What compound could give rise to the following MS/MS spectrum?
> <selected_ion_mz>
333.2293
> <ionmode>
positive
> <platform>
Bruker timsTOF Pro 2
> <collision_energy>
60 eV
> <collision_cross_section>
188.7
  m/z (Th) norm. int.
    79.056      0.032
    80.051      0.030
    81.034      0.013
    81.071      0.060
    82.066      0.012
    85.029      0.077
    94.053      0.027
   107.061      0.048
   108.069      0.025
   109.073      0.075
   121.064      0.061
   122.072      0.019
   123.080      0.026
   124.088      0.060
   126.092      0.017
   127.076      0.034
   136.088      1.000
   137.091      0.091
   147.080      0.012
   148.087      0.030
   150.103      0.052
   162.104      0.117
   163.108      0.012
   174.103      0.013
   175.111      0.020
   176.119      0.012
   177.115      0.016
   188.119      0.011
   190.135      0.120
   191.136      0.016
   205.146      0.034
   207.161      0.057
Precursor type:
[M+H]+
Empirical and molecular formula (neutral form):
C18H28N4O2
Annotated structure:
CCc1cc(N2CCC(NC(=O)CCC3CCCO3)CC2)ncn1
